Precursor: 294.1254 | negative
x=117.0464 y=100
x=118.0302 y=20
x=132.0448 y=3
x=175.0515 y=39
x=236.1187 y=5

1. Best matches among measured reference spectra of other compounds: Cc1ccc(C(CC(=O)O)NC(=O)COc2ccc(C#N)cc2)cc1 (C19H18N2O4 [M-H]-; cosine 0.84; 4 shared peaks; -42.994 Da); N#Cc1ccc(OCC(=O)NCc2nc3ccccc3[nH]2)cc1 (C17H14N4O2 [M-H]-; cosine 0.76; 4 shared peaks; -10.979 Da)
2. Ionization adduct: [M-H]-
3. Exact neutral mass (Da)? 295.1321
4. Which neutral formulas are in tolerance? C12H20F3N3S (-1.1 ppm), C17H17N3O2 (+2.0 ppm), C12H17F4N3O (+6.4 ppm); 22 CHNOPSFCl formulas within 10 ppm
5. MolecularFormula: C17H17N3O2
6. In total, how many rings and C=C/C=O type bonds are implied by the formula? 11
7. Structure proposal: CNC(=O)COc1ccccc1CNc1ccc(C#N)cc1
8. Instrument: Bruker timsTOF Pro 2
9. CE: 20/40/60 eV combined
10. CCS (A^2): 170.3
